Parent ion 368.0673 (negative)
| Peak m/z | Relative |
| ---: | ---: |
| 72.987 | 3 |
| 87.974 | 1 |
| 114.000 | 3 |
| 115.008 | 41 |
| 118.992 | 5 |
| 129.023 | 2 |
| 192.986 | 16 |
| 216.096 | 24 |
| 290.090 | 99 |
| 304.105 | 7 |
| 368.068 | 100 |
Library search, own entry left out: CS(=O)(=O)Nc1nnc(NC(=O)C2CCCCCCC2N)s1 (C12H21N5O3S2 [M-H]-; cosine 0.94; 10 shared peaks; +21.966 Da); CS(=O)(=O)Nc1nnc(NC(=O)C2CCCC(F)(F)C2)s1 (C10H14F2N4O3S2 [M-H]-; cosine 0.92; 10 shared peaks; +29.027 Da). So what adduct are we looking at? [M-H]-. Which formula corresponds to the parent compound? C11H17F2N5O3S2. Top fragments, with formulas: 290.090 C10H14F2N5OS-, 192.986 C3H5N4O2S2-, 115.008 C2H3N4S-. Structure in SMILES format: C(F)(F)CN1CCC(C(=O)Nc2nnc(NS(C)(=O)=O)s2)CC1. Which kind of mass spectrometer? Bruker timsTOF Pro 2. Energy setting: 20/40/60 eV combined. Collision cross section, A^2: 186.5.
